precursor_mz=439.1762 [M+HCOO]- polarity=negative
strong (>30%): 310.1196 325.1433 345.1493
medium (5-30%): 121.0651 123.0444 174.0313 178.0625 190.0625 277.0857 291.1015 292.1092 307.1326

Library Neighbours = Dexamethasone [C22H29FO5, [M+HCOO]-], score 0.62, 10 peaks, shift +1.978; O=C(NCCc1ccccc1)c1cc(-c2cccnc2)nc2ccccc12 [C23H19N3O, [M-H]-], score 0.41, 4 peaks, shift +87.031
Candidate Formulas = C17H26N6O3S (-1.8 ppm), C10H29ClFN8O3P (+1.8 ppm), C21H27FO6 (-3.0 ppm), C25H22N4O (-3.5 ppm); 50 CHNOPSFCl formulas within 5 ppm
Formula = C21H27FO6
Class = Lipids and lipid-like molecules > Steroids and steroid derivatives > Hydroxysteroids
Smiles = CC12C=CC(=O)C=C1CCC1C3CC(O)C(O)(C(=O)CO)C3(C)CC(O)C12F
Name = triamcinolone
Instrument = Orbitrap ID-X
Collision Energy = NCE 60
